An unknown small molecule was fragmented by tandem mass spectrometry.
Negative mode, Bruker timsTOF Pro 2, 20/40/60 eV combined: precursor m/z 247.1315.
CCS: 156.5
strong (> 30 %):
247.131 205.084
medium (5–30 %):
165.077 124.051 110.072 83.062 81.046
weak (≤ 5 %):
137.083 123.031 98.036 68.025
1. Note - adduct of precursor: [M-H]-
2. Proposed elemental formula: C11H16N6O
3. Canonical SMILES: CC(C)n1ncnc1CNC(=O)c1ccnn1C
4. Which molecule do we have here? 1-methyl-N-{[1-(propan-2-yl)-1H-1,2,4-triazol-5-yl]methyl}-1H-pyrazole-5-carboxamide
